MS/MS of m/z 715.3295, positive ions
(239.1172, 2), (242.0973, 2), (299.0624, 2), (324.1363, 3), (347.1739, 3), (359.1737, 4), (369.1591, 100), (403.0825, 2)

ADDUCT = [2M+Na]+
FORMULA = C19H23FN2O3
RDBE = 9
SMILES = COc1cccc(C2(NC(=O)c3c(C)ccn3C)CCOCC2)c1F
NAME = N-[4-(2-fluoro-3-methoxyphenyl)oxan-4-yl]-1,3-dimethyl-1H-pyrrole-2-carboxamide
INSTRUMENT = Bruker timsTOF Pro 2
COLLISION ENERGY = stepped 20/40/60 eV
CCS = 246.9
